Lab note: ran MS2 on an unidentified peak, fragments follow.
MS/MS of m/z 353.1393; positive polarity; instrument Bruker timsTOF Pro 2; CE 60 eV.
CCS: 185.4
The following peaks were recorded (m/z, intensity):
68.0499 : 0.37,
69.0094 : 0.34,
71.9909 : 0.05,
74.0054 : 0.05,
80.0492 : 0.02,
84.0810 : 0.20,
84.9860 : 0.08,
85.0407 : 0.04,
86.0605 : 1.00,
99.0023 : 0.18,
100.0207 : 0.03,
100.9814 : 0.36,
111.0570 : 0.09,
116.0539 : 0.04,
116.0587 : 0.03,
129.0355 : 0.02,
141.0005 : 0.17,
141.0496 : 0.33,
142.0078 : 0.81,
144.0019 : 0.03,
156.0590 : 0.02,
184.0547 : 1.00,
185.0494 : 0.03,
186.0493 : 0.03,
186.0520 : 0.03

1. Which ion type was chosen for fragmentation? [M+H]+
2. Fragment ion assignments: 184.0547 C7H10N3OS+, 142.0078 C4H4N3OS+, 86.0605 C4H8NO+
3. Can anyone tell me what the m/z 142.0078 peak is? C4H4N3OS+
4. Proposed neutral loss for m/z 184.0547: C7H11N3O2
5. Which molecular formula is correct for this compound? C14H20N6O3S
6. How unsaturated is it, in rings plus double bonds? 8
7. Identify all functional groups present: alcohol; urea; pyrrolidine
8. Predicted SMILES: Cc1noc(C2CC(O)CN2C(=O)Nc2nnc(CC(C)C)s2)n1
